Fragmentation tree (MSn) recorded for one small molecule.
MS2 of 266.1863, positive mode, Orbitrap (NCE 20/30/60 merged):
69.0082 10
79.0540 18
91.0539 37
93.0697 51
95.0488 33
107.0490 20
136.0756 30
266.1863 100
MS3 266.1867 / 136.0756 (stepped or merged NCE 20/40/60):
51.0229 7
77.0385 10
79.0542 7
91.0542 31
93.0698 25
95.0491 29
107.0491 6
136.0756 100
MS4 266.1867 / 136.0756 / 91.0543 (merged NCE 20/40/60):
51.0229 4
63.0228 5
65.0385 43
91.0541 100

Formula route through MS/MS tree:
C14H24N3O2+, minus C6H14N2O gives C8H10NO+, minus CH3NO gives C7H7+
So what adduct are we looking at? [M+H]+. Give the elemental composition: C14H23N3O2. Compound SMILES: CCOC1CC2(CCN(c3nc(C(C)C)no3)C2)C1.
